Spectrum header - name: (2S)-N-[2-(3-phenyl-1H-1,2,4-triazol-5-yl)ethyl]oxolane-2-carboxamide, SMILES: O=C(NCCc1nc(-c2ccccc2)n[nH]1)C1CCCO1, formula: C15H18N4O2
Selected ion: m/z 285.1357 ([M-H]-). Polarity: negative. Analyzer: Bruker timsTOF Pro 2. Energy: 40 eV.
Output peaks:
115.043 84
130.067 31
157.064 42
158.072 999 C9H8N3-
170.073 76 C10H8N3-
187.099 274 C10H11N4-
Ion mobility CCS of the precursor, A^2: 169.2
